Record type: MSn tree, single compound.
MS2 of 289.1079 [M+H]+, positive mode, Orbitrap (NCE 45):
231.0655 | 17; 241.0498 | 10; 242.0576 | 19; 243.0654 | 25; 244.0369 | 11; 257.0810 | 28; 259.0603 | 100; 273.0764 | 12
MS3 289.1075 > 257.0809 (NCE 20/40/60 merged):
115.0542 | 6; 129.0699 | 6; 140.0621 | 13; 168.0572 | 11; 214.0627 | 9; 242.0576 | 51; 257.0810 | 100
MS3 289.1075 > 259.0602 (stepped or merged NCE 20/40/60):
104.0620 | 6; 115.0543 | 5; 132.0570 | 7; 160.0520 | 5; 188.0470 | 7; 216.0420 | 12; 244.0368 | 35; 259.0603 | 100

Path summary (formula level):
C16H17O5+ -(CH4O)-> C15H13O4+
C16H17O5+ -(C2H6)-> C14H11O5+
FORMULA: C16H16O5
CLASS: Coumarins and derivatives / Pyranocoumarins
NP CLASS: Shikimates and Phenylpropanoids; Coumarins; Pyranocoumarins
NAME: Racemosin
SMILES: COc1c2c(c(OC)c3oc(=O)ccc13)OC(C)(C)C=C2
